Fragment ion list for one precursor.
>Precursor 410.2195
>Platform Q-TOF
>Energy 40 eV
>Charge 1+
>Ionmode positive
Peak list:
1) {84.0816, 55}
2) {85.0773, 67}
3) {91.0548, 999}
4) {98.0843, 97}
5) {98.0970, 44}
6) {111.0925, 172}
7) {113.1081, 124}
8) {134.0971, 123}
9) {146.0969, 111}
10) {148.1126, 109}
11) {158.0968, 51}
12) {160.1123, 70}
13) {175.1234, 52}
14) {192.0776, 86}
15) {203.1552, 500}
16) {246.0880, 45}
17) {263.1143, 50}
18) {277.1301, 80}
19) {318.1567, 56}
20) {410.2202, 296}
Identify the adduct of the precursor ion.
[M+H]+
Proposed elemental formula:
C22H27N5O3
Compound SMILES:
NC(=O)c1cc(NC(=O)CN2CCCN(Cc3ccccc3)CC2)cc(C(N)=O)c1
What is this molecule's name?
5-[2-(4-benzyl-1,4-diazepan-1-yl)acetamido]benzene-1,3-dicarboxamide
